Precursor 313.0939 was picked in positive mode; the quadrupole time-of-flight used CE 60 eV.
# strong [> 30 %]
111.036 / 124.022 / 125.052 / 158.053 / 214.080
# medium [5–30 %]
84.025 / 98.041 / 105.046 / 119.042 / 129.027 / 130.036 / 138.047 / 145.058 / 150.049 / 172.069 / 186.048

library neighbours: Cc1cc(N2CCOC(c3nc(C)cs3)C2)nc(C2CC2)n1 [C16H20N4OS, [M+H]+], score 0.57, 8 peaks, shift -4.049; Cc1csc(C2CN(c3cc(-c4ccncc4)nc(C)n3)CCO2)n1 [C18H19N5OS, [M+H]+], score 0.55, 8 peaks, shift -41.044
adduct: [M+H]+
candidate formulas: C11H19F2N2O2PS (-2.1 ppm), C7H13F5N4O4 (+3.0 ppm), C13H14F2N4OS (+3.2 ppm), C14H16O8 (+6.7 ppm); 56 CHNOPSFCl formulas within 10 ppm
formula: C13H14F2N4OS
precursor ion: C13H15F2N4OS+
fragments: 214.080 C9H10F2N3O+; 186.048 C7H6F2N3O+; 172.069 C7H8F2N3+; 158.053 C6H6F2N3+; 129.027 C5H3F2N2+
smiles: Cc1csc(C2CN(c3cc(C(F)F)ncn3)CCO2)n1
